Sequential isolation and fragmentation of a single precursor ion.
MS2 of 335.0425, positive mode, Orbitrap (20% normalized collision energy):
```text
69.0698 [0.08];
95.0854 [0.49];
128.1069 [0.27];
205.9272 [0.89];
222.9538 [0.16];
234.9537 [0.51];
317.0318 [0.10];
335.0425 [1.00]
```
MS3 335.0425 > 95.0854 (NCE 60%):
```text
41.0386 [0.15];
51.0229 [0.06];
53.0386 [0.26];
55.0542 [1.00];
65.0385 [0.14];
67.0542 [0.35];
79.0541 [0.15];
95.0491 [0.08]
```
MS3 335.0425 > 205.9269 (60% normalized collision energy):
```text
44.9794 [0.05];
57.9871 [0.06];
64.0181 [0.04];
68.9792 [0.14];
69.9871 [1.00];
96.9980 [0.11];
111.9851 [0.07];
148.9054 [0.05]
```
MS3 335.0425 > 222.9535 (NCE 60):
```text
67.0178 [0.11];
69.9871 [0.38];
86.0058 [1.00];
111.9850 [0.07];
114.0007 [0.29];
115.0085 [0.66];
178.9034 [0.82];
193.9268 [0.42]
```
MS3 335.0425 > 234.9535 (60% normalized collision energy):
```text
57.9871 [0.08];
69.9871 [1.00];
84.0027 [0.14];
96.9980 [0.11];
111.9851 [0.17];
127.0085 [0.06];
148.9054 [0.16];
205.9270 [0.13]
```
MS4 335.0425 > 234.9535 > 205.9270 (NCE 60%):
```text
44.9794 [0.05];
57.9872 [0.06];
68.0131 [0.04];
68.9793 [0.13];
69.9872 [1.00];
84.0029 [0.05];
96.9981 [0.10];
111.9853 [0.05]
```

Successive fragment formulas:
C12H20BrN2O2S+ -(C5H9BrN2O2S)-> C7H11+
C12H20BrN2O2S+ -(C7H15NO)-> C5H5BrNOS+
C12H20BrN2O2S+ -(C7H12O)-> C5H8BrN2OS+
C12H20BrN2O2S+ -(C6H12O)-> C6H8BrN2OS+ -(CH3N)-> C5H5BrNOS+
Anyone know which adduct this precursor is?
[M+H]+
State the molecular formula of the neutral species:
C12H19BrN2O2S
Propose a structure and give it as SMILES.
COc1nsc(CNCC(CO)CC2CC2)c1Br
